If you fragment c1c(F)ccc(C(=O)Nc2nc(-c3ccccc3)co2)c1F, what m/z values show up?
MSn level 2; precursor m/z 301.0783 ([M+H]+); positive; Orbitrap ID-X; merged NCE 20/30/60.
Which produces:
strong (>30%): 141.0144 301.0784
medium (5-30%): 131.0299 162.0549
weak (<5%): 111.0236
